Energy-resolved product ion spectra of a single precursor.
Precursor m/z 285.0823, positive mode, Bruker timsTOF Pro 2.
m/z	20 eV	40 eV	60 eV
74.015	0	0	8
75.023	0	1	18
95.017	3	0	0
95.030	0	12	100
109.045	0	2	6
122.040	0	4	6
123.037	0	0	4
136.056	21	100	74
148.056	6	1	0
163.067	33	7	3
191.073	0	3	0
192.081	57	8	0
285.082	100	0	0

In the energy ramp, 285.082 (C11H14FN4O2S+) starts as the base peak and 95.030 (C6H4F+) ends as it.
ADDUCT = [M+H]+
FRAGMENTS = 95.030 C6H4F+, 75.023 C6H3+
FORMULA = C11H13FN4O2S
SMILES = CCS(=O)(=O)Nc1nnn(-c2ccc(F)cc2)c1C
